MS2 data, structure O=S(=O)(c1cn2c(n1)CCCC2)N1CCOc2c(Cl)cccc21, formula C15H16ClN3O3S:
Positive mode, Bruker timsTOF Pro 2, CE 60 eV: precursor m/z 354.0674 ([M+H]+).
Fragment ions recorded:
Peak m/z,Abund %,Ion
154.0057,100,C7H5ClNO+
169.0304,39,
168.0214,18,C8H7ClNO+
134.0603,16,C8H8NO+
106.0656,8,C7H8N+
82.0656,8,
141.0104,8,C7H6ClO+
99.0001,7,C5H4Cl+
126.9949,7,C6H4ClO+
122.0844,5,C7H10N2+
116.0500,5,C8H6N+
Ion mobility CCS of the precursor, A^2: 172.2
